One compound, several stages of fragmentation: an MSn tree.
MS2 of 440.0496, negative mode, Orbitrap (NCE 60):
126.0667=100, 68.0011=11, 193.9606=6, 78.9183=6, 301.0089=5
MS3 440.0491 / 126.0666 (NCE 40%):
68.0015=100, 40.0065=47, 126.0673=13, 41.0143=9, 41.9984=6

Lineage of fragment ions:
C17H20BrClN5O2-, minus C12H12BrClN2O gives C5H8N3O-
Q: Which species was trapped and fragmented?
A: [M+Cl]-
Q: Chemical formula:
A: C17H20BrN5O2
Q: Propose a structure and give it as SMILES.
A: CN(C)Cc1nc(C(C)(C)NC(=O)c2cc3ccc(Br)cc3[nH]2)no1
Q: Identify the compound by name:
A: 6-bromo-N-(2-{5-[(dimethylamino)methyl]-1,2,4-oxadiazol-3-yl}propan-2-yl)-1H-indole-2-carboxamide
